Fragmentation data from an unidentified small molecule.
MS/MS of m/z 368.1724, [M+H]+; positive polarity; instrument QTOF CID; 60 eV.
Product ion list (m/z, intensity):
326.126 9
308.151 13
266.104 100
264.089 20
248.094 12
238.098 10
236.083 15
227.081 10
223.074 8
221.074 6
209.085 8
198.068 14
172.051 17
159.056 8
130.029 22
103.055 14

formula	C19H21N5O3
smiles	CCCn1nc(-c2nnc3n2CCC(C(=O)OC)C3)c2ccccc2c1=O
